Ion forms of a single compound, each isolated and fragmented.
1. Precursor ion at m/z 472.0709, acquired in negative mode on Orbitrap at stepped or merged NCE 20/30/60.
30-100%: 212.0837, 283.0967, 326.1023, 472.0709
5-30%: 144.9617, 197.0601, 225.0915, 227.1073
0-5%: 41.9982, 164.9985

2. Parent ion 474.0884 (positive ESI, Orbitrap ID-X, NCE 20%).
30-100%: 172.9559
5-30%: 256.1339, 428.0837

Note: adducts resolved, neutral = 473.0782 from 472.0709 as [M-H]-, 473.0811 from 474.0884 as [M+H]+.
{"formula": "C24H21Cl2NO5", "fragments": "from the [M+H]+ precursor, 428.0837 C23H20Cl2NO3+; 256.1339 C16H18NO2+; 172.9559 C7H3Cl2O+", "class": "Carboxylic acids and derivatives / Amino acids, peptides, and analogues", "smiles": "COc1cccc(OC)c1-c1ccc(CC(NC(=O)c2c(Cl)cccc2Cl)C(=O)O)cc1"}
